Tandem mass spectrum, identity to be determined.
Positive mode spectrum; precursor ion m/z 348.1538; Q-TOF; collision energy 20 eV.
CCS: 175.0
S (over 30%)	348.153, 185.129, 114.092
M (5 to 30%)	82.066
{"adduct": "[M+H]+", "formula": "C15H20F3N3O3", "groups": "amide; methoxy; tertiary amine; pyridine; pyrrolidine; trifluoromethyl", "name": "(2S,4S)-4-methoxy-1-methyl-N-(2-{[3-(trifluoromethyl)pyridin-2-yl]oxy}ethyl)pyrrolidine-2-carboxamide", "smiles": "COC1CC(C(=O)NCCOc2ncccc2C(F)(F)F)N(C)C1"}
